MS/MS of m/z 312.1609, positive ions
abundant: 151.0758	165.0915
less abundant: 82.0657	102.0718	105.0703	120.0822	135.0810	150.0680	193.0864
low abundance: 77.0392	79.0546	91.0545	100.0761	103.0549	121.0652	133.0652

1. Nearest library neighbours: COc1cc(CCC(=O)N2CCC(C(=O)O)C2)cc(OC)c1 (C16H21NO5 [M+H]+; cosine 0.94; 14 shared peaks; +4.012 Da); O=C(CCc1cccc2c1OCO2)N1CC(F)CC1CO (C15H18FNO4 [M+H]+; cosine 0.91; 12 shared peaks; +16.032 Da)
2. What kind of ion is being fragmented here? [M+H]+
3. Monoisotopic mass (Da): 311.1533
4. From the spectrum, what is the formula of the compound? C16H22FNO4
5. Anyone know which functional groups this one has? amide; alcohol; methoxy; benzene ring; pyrrolidine
6. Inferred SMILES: COc1cc(CCC(=O)N2CC(F)CC2CO)cc(OC)c1
7. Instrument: Bruker timsTOF Pro 2
8. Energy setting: 40 eV
9. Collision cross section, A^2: 164.5
